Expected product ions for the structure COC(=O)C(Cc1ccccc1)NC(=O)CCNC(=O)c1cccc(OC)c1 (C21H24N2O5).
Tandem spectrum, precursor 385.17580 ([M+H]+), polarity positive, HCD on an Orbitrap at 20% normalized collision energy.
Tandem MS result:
[206.08067 999 C11H12NO3+; 180.10146 171 C10H14NO2+; 135.04374 109 C8H7O2+; 120.08036 62 C8H10N+; 121.06438 44 C8H9O+]
